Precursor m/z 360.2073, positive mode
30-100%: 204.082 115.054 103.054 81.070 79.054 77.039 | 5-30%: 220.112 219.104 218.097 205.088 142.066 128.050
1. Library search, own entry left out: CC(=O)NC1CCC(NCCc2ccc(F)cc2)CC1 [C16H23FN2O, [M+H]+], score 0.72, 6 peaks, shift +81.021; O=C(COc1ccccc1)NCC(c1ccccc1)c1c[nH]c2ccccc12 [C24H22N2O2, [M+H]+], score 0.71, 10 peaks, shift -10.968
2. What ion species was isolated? [M+H]+
3. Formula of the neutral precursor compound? C23H25N3O
4. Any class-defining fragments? 77.039 = phenyl
5. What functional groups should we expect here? urea; benzene ring; indole; pyrrolidine
6. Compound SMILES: O=C(NCC(c1ccccc1)c1c[nH]c2ccccc12)N1CCC2(CC2)C1
7. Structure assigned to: N-[2-(1H-indol-3-yl)-2-phenylethyl]-5-azaspiro[2.4]heptane-5-carboxamide
8. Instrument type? Bruker timsTOF Pro 2
9. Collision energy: 60 eV
10. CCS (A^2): 187.9
